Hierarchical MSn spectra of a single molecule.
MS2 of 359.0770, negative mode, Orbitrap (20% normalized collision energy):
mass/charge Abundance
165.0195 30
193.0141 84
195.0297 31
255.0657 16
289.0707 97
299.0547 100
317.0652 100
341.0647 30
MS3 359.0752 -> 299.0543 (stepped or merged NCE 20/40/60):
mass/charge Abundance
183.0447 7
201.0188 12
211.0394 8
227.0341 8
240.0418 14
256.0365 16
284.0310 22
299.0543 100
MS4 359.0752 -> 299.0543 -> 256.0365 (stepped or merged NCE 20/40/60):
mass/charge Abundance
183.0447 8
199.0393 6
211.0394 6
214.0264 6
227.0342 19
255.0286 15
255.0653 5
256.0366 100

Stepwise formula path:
C18H15O8- -(C2H4O2)-> C16H11O6- -(C2H3O)-> C14H8O5-
What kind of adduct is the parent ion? [M-H]-. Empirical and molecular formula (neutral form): C18H16O8. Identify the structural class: O-methylated flavonoids. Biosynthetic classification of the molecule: Shikimates and Phenylpropanoids / Flavonoids / Dihydroflavonols. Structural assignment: COc1cc(O)c2c(c1)OC(c1ccc(O)c(O)c1)C(OC(C)=O)C2=O. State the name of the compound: 3-O-acetylpadmatin.
